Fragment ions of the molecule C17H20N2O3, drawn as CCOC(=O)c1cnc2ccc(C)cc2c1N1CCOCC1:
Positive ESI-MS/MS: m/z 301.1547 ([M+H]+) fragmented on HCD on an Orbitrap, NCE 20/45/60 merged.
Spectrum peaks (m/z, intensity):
144.0806:14 C10H10N+; 157.0884:8 C11H11N+; 169.0760:5 C11H9N2+; 170.0838:13 C11H10N2+; 185.1073:17 C12H13N2+; 229.1336:80 C14H17N2O+; 273.1236:5 C15H17N2O3+; 301.1546:100 C17H21N2O3+
